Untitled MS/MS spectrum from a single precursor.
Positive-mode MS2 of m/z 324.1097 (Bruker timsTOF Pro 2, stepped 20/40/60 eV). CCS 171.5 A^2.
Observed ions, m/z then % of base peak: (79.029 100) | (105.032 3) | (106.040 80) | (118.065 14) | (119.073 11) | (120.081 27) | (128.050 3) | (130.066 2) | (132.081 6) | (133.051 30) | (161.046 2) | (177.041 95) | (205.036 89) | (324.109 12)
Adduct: [M+H]+
Neutral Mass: 323.1018
Precursor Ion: C16H14N5O3+
Fragments: 205.036 C8H5N4O3+, 177.041 C7H5N4O2+, 133.051 C6H5N4+, 132.081 C9H10N+, 120.081 C8H10N+, 119.073 C8H9N+, 118.065 C8H8N+, 79.029 C4H3N2+
Formula: C16H13N5O3
Rdbe: 13
Groups: amide; benzene ring; pyrimidine
Smiles: O=C(Cn1c(-c2ncccn2)noc1=O)N1CCc2ccccc21
